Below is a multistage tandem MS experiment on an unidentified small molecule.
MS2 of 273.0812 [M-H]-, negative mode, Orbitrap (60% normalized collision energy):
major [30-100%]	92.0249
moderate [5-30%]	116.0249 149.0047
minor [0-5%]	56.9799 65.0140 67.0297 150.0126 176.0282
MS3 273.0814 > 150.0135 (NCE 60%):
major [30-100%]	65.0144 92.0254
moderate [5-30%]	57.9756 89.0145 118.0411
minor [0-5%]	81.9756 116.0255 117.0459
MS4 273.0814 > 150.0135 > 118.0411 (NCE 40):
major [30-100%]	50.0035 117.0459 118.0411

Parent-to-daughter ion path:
C13H13N4OS- -(C7H9NO)-> C6H4N3S- -(S)-> C6H4N3-
Question: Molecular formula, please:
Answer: C13H14N4OS
Question: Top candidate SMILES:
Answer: C=CCN(C(=O)c1csc(-c2cnc[nH]2)n1)C1CC1
